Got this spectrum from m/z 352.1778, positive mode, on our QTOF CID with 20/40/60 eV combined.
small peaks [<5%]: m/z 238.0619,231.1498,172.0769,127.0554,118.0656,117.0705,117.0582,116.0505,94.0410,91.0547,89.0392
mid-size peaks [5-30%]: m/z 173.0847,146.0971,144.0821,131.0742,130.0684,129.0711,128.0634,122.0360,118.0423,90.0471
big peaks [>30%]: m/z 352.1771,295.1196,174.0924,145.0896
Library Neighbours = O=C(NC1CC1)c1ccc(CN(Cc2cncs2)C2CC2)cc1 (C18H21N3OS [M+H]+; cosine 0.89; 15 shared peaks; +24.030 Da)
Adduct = [M+H]+
Formula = C19H21N5O2
Precursor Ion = C19H22N5O2+
Smiles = Nc1ncncc1C(=O)N(Cc1ccc(C(=O)NC2CC2)cc1)C1CC1
